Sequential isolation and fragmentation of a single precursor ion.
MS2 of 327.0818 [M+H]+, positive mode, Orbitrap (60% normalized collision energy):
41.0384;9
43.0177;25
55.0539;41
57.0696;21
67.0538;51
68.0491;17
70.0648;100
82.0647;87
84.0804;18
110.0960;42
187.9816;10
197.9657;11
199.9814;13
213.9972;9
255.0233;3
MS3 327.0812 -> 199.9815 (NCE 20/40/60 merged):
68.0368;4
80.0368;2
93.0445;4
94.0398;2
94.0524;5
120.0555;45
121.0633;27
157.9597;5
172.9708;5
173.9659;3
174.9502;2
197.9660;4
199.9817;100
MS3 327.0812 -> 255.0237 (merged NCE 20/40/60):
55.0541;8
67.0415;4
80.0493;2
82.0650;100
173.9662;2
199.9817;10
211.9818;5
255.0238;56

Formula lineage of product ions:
C13H20BrN4O+ -(C7H13NO)-> C6H7BrN3+
C13H20BrN4O+ -(C4H8O)-> C9H12BrN4+
- Identify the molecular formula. C13H19BrN4O
- SMILES: Brc1cnc(NC2CCN(C3CCOCC3)C2)nc1
- Which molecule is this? 5-bromo-N-[1-(oxan-4-yl)pyrrolidin-3-yl]pyrimidin-2-amine
